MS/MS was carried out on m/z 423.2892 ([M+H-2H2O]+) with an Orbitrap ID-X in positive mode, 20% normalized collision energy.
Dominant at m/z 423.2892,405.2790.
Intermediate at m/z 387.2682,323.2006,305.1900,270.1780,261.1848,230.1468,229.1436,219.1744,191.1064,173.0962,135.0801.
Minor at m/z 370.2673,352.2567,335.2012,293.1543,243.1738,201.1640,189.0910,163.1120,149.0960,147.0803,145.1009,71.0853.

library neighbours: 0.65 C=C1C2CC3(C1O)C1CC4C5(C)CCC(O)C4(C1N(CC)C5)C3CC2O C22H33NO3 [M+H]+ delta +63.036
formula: C28H42O5
fragments: 405.2790 C28H37O2+, 323.2006 C22H27O2+, 261.1848 C17H25O2+, 219.1744 C15H23O+, 191.1064 C12H15O2+
rdbe: 8
np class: Terpenoids / Steroids
name: 3,5,9,23-Tetrahydroxy-18,22-cycloergosta-6,8(14)-dien-11-one
smiles: CC(C)C(C)C(O)C1CC23CC(=O)C4(O)C(=C2CCC3C1C)C=CC1(O)CC(O)CCC14C
main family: Trichocomaceae
